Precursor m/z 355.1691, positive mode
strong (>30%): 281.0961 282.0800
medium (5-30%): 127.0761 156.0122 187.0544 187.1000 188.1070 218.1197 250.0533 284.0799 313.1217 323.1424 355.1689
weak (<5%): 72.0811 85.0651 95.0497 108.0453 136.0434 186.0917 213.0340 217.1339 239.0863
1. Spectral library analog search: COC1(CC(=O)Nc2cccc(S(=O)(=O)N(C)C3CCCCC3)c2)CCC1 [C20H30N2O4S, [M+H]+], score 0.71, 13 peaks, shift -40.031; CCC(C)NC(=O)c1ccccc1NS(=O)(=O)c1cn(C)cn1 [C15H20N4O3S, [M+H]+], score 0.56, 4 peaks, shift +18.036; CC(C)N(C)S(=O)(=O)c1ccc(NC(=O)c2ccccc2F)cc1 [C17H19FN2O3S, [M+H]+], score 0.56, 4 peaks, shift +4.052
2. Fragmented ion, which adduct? [M+H]+
3. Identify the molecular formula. C17H26N2O4S
4. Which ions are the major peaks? 323.1424 C16H23N2O3S+; 313.1217 C14H21N2O4S+; 282.0800 C13H16NO4S+; 281.0961 C13H17N2O3S+; 188.1070 C12H14NO+; 187.1000 C12H13NO+; 156.0122 C6H6NO2S+; 127.0761 C7H11O2+
5. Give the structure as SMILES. CC(C)N(C)S(=O)(=O)c1ccc(NC(=O)CC2(OC)CCC2)cc1
6. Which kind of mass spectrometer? Bruker timsTOF Pro 2
7. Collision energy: 20 eV
8. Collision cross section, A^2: 189.4
